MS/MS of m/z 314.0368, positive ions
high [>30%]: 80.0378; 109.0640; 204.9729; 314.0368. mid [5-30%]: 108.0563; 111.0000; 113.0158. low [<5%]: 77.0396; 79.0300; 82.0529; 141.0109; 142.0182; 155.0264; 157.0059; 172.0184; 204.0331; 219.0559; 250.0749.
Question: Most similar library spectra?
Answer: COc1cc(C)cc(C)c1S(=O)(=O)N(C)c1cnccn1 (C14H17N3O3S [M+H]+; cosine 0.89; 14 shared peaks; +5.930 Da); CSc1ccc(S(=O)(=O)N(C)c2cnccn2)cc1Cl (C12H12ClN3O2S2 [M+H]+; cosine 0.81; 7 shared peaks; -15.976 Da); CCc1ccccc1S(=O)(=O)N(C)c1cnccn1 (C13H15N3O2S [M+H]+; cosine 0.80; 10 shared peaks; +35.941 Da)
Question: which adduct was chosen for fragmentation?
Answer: [M+H]+
Question: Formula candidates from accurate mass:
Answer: C12H12ClN3O3S (+2.3 ppm), C8H5F2N9OS (-3.4 ppm), C13H2F3N7 (-9.1 ppm); 76 CHNOPSFCl formulas within 10 ppm
Question: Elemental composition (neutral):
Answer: C12H12ClN3O3S
Question: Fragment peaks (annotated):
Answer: 204.9729 C7H6ClO3S+; 111.0000 C6H4Cl+; 109.0640 C7H9O+; 108.0563 C5H6N3+; 80.0378 C4H4N2+
Question: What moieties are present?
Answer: methoxy; sulfonamide; benzene ring; aryl chloride
Question: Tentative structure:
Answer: COc1ccc(Cl)cc1S(=O)(=O)N(C)c1cnccn1
Question: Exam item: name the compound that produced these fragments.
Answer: 5-chloro-2-methoxy-N-methyl-N-(pyrazin-2-yl)benzene-1-sulfonamide
Question: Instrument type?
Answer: Bruker timsTOF Pro 2
Question: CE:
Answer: stepped 20/40/60 eV
Question: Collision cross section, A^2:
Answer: 167.3
